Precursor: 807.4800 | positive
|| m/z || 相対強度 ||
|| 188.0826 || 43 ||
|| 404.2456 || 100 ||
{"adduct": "[2M+H]+", "formula": "C24H29N5O", "fragments": "404.2456 C24H30N5O+, 188.0826 C10H10N3O+", "rdbe": "13", "smiles": "C(c1ccccc1)N1CCC2(CCN(C(=O)c3c(C)nn4c(C)cc(C)nc34)C2)C1", "instrument": "Bruker timsTOF Pro 2", "collision_energy": "40 eV", "ccs": "280.5"}
